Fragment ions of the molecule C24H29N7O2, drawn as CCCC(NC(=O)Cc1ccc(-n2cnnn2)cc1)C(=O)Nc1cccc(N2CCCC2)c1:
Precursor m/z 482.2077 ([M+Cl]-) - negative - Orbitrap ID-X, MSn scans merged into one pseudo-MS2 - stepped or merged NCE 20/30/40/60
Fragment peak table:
446.231 30 C24H28N7O2-
286.156 100 C16H20N3O2-
284.115 12 C14H14N5O2-
260.177 87 C15H22N3O-
256.109 5 C14H14N3O2-
213.103 9 C13H13N2O-
185.046 10 C9H5N4O-
170.049 7
161.108 68 C10H13N2-
157.040 11
129.046 40 C8H5N2-
41.998 45 CNO-
